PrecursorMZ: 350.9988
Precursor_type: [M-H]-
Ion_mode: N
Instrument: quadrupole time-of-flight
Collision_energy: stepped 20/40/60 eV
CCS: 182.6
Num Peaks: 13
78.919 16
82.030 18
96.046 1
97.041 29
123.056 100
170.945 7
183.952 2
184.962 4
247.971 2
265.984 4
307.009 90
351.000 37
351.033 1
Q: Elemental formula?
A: C14H13BrN2O4
Q: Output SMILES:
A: O=C(O)c1coc(CN2CCOc3ccc(Br)cc3C2)n1
